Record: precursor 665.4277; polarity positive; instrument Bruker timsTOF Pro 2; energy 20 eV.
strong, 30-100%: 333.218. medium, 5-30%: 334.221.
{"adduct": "[2M+H]+", "formula": "C19H28N2O3", "fragments": "333.218 C19H29N2O3+"}
